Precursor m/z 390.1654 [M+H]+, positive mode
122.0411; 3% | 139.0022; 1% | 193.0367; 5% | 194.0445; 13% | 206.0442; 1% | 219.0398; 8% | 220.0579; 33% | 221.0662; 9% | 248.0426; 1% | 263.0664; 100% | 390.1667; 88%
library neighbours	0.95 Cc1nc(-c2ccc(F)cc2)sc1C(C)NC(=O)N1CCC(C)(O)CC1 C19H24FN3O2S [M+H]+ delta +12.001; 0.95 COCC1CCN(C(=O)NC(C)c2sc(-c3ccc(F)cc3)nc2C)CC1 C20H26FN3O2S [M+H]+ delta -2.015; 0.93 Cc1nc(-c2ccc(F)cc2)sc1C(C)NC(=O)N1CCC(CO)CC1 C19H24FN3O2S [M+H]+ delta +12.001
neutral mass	389.1573
formula	C20H24FN3O2S
fragments	263.0664 C13H12FN2OS+, 220.0579 C12H11FNS+, 219.0398 C11H8FN2S+, 194.0445 C10H9FNS+
smiles	Cc1nc(-c2ccc(F)cc2)sc1C(C)NC(=O)N1CCOC2(CCC2)C1
instrument	Bruker timsTOF Pro 2
collision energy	stepped 20/40/60 eV
ccs	199.0
